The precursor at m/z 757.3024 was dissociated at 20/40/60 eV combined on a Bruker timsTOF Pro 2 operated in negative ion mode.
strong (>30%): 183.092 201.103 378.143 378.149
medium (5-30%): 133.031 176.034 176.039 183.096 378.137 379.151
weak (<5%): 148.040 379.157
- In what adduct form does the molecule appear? [2M-H]-
- Give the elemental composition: C21H21N3O4
- How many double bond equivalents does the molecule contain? 13
- Suggested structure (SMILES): NC(=O)c1ccccc1OCC(=O)N1c2ccccc2NC(=O)C12CCCC2
